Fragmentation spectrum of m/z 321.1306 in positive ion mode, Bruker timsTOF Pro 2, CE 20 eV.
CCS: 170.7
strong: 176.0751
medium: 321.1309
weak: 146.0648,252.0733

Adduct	[M+H]+
Neutral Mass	320.1228
Formula	C13H24N2O3S2
Precursor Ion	C13H25N2O3S2+
Smiles	S1CCN(C(=O)C2CCCN2S(=O)(=O)CCC)CC1C
